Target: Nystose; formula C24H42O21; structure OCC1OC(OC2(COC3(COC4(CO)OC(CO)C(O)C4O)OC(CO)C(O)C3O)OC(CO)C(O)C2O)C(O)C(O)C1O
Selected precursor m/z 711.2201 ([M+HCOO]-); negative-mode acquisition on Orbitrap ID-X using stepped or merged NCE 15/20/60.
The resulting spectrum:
665.212 | 100 C24H41O21-; 59.013 | 56 C2H3O2-; 89.024 | 53 C3H5O3-; 71.013 | 49 C3H3O2-; 113.024 | 27 C5H5O3-; 101.024 | 24 C4H5O3-; 85.029 | 13 C4H5O2-; 485.150 | 9 C18H29O15-
